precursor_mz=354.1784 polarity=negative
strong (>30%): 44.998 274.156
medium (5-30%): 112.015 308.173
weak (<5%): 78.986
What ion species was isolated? [M+HCOO]-. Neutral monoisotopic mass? 309.1801. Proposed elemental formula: C14H23N5O3. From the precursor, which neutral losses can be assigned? CH2O2 (formic acid from the adduct) to 308.173. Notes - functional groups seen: amide, tertiary amine, nitro, pyrrolidine, pyrazole. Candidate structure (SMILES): CC(C)(CNC(=O)CCn1cc([N+](=O)[O-])cn1)N1CCCC1. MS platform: Orbitrap ID-X. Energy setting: 20% (normalized).
